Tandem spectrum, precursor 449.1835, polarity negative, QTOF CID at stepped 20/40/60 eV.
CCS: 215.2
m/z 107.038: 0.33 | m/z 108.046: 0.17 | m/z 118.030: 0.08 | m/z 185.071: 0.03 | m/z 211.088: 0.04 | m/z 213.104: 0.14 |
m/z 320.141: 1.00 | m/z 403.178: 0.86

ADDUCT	[M+HCOO]-
NEUTRAL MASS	404.1848
FORMULA	C23H24N4O3
FRAGMENTS	403.178 C23H23N4O3-, 320.141 C19H18N3O2-, 213.104 C13H13N2O-, 118.030 C7H4NO-, 108.046 C6H6NO-
SMILES	O=C(Nc1cccc(C(=O)N2CCCCC2c2nc3ccccc3o2)c1)NC1CC1
NAME	1-{3-[2-(1,3-benzoxazol-2-yl)piperidine-1-carbonyl]phenyl}-3-cyclopropylurea
